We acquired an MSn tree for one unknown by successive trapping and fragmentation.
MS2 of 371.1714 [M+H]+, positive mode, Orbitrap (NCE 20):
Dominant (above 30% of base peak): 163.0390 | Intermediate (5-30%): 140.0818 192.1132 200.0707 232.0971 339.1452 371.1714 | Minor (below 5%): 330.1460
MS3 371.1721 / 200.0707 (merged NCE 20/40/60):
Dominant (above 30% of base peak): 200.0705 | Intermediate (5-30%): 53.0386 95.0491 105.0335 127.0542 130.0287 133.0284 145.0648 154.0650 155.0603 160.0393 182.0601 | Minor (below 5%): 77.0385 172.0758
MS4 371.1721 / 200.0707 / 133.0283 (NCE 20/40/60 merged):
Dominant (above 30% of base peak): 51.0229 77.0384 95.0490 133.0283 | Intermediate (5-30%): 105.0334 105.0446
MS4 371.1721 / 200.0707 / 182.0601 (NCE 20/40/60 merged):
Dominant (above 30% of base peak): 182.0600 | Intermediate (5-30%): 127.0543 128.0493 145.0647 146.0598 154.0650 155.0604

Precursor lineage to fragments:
C19H23N4O4+, minus C7H13N3O2 gives C12H10NO2+, minus C4H5N gives C8H5O2+
C19H23N4O4+, minus C7H13N3O2 gives C12H10NO2+, minus H2O gives C12H8NO+
Q: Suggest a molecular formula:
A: C19H22N4O4
Q: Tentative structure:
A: COC(=O)c1ccccc1C(=O)N1CCC(Oc2ccc(N(C)C)nn2)C1
